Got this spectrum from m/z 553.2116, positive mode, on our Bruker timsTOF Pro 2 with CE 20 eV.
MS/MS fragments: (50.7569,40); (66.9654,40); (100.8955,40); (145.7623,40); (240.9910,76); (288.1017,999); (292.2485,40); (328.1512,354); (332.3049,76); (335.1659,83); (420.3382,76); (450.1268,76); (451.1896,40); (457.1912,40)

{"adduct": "[2M+Na]+", "formula": "C14H16FNO3"}
